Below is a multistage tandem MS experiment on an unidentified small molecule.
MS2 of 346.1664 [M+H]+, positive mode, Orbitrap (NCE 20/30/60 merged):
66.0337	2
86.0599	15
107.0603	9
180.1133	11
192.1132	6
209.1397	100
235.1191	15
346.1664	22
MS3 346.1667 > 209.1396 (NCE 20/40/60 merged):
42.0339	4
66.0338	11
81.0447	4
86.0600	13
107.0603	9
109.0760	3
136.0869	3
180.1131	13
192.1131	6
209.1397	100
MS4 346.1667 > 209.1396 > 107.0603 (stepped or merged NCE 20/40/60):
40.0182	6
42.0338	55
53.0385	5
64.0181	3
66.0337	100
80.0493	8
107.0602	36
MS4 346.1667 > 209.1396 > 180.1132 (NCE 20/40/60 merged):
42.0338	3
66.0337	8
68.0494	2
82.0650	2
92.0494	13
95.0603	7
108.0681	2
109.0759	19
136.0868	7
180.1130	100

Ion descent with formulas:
C17H21FN5O2+ -(C7H4FNO)-> C10H17N4O+ -(C4H10N2O)-> C6H7N2+
C17H21FN5O2+ -(C7H4FNO)-> C10H17N4O+ -(CH3N)-> C9H14N3O+
1. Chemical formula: C17H20FN5O2
2. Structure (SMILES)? c1(CNC(=O)Nc2ccccc2F)nc(C)cc(N2CCOCC2)n1
